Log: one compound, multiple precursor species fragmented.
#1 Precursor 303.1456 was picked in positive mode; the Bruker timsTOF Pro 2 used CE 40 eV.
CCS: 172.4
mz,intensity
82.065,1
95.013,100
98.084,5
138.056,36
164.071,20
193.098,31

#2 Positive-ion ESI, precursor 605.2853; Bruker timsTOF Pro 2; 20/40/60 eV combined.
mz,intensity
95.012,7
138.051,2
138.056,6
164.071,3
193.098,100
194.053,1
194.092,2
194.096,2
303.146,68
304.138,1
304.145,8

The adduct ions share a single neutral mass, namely 302.1383 from 303.1456 as [M+H]+; 302.1390 from 605.2853 as [2M+H]+.
formula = C15H18N4O3
fragments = from the [M+H]+ precursor, 193.098 C10H13N2O2+; 164.071 C9H10NO2+; 138.056 C7H8NO2+; 98.084 C5H10N2+; 95.013 C5H3O2+
smiles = O=C(c1ccoc1)N1CCN(Cc2nnc(C3CC3)o2)CC1
